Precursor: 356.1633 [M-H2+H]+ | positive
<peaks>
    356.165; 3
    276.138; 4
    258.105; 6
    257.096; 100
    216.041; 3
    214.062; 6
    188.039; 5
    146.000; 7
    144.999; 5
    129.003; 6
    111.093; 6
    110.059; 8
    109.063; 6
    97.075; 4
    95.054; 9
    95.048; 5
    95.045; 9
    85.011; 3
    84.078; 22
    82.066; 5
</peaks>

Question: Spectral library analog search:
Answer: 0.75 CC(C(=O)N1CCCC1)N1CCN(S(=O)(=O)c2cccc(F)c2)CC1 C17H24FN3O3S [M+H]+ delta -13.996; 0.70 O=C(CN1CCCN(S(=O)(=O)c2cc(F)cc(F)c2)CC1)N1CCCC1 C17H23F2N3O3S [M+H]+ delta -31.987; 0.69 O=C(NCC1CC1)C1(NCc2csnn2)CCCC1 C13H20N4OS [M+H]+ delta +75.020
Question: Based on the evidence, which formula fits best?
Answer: C16H27N3O4S
Question: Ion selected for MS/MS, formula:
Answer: C16H26N3O4S+
Question: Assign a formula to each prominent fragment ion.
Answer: 257.096 C11H17N2O3S+; 111.093 C6H11N2+; 110.059 C6H8NO+
Question: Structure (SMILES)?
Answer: CCN(CC)C(=O)CN1CCCN(S(=O)(=O)c2ccc(C)o2)CC1
Question: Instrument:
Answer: Bruker timsTOF Pro 2
Question: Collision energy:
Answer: stepped 20/40/60 eV
Question: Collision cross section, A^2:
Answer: 179.6
